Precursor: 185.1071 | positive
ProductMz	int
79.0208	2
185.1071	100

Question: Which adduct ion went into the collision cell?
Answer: [M+H]+
Question: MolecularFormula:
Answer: C12H12N2
Question: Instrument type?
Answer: Orbitrap ID-X
Question: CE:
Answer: 20% (normalized)
